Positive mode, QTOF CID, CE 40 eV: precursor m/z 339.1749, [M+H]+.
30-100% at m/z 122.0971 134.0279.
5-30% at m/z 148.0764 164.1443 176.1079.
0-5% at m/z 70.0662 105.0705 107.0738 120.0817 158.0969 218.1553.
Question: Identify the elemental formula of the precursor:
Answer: C17H27N2O3S+
Question: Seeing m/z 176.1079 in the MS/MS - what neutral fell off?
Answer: C6H13NO2S
Question: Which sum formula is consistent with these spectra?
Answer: C17H26N2O3S
Question: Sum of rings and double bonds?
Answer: 6
Question: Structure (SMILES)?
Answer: Cc1ccc(C)c(N(C(=O)CCN2CCCS2(=O)=O)C(C)C)c1
